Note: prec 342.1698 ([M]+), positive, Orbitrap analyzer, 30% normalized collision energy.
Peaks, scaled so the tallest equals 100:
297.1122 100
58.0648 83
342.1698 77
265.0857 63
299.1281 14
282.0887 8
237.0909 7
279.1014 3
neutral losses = C2H7N (dimethylamine or ethylamine) to 297.1122
diagnostic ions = 58.0648 = dimethyliminium
formula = C20H24NO4+
class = Alkaloids and derivatives / Aporphines
groups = phenol, methoxy, quaternary ammonium, benzene ring
smiles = COc1ccc2c(c1O)-c1c(O)c(OC)cc3c1C(C2)[N+](C)(C)CC3
name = Magnoflorine
